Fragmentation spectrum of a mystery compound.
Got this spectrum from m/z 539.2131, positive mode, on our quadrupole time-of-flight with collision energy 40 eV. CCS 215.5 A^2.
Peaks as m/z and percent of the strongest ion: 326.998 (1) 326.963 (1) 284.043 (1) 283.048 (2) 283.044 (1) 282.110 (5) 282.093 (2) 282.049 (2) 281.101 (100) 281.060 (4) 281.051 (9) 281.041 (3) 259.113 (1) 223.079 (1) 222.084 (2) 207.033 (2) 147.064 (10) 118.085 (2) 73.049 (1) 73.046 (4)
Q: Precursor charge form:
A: [2M+Na]+
Q: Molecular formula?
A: C13H14N4O2
Q: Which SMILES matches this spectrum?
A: Cc1noc(CNc2cccc3c2CCNC3=O)n1
Q: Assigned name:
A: 5-{[(3-methyl-1,2,4-oxadiazol-5-yl)methyl]amino}-1,2,3,4-tetrahydroisoquinolin-1-one
